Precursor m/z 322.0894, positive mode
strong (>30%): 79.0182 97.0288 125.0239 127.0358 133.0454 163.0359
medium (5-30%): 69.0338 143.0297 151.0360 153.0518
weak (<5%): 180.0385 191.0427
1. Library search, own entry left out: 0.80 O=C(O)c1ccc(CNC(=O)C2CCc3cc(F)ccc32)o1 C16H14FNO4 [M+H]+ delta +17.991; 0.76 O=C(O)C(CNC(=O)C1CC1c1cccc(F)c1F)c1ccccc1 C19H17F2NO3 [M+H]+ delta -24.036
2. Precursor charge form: [M+H]+
3. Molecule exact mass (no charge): 321.0813
4. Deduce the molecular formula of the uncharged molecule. C16H13F2NO4
5. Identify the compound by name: 5-({[2-(3,4-difluorophenyl)cyclopropyl]formamido}methyl)furan-2-carboxylic acid
6. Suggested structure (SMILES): O=C(O)c1ccc(CNC(=O)C2CC2c2ccc(F)c(F)c2)o1
7. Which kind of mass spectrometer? Bruker timsTOF Pro 2
8. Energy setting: 60 eV
9. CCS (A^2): 176.5
